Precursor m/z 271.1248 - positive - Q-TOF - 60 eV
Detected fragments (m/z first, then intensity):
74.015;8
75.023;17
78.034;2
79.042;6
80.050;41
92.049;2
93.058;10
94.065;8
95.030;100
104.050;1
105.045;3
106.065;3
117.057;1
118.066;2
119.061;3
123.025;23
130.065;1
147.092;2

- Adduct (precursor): [M+H]+
- Give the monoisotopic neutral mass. 270.1168
- Precursor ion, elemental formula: C16H16FN2O+
- Assign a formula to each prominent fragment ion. 123.025 C7H4FO+; 95.030 C6H4F+; 94.065 C6H8N+; 93.058 C6H7N+; 80.050 C5H6N+; 79.042 C5H5N+; 75.023 C6H3+; 74.015 C6H2+
- Write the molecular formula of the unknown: C16H15FN2O
- Sum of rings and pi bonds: 10
- Compound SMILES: O=C(c1cccc(F)c1)N1CCCC1c1ccncc1
